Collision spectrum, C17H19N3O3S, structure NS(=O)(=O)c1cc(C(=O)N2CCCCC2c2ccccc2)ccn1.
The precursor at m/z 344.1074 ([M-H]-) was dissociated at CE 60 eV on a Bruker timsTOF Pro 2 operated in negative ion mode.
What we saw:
61.9707, 0.033 (NOS-)
63.9626, 0.111 (O2S-)
77.9657, 0.090 (NO2S-)
78.9736, 0.092 (HNO2S-)
79.9817, 1.000 (H2NO2S-)
91.0295, 0.049 (C5H3N2-)
92.0378, 0.149 (C5H4N2-)
93.0460, 0.703 (C5H5N2-)
94.0294, 0.106
120.0436, 0.028
120.0557, 0.028
121.0419, 0.048 (C6H5N2O-)
142.0663, 0.030 (C10H8N-)
144.0448, 0.033
157.0102, 0.035
170.0744, 0.023
174.1039, 0.046
184.0761, 0.152
